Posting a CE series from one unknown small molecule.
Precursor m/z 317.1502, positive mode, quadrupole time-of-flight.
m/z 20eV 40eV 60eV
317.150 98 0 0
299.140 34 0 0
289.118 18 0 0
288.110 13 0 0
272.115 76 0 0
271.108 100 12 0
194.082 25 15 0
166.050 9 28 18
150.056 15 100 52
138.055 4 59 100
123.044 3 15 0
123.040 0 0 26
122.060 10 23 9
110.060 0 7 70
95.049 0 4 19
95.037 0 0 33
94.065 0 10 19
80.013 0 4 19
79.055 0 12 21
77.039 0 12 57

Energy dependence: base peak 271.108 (C15H15N2O3+) at low CE -> 138.055 (C7H8NO2+) at high CE.
ADDUCT: [M+H]+
FORMULA: C17H20N2O4
SMILES: CCOc1ccc(OC)cc1NC(=O)c1noc2c1CCCC2
